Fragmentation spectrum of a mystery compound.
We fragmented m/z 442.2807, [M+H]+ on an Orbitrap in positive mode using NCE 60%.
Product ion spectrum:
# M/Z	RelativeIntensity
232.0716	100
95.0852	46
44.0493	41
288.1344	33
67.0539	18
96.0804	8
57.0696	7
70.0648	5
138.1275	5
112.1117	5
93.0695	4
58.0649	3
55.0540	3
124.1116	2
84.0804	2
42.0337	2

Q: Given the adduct [M+H]+, what is the neutral mass? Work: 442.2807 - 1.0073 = 441.2734 Da.
Tolerance 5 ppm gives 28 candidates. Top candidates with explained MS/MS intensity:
C22H37F2N5S -0.8 ppm, 100%
C24H35N5O3 -1.3 ppm, 100%
C15H37FN9O3P -1.5 ppm, 100%
C19H38F3N5OS -3.4 ppm, 100%
Parsimony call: C24H35N5O3 (-1.3 ppm, RDBE 10) beats C22H37F2N5S, which covers the fragments equally but needs more heteroatom kinds.
Subformula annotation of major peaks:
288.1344 C15H18N3O3+, loss of C9H18N2
232.0716 C11H10N3O3+, loss of C13H26N2
95.0852 C7H11+, loss of C17H25N5O3
67.0539 C5H7+, loss of C19H29N5O3
44.0493 C2H6N+, loss of C22H30N4O3
Formula C24H35N5O3 - structure CC(C)Cn1c(=O)[nH]c(=O)c2c(C(=O)N3CCCC34CCN(C)CC4)cc(C(C)C)nc21.
Be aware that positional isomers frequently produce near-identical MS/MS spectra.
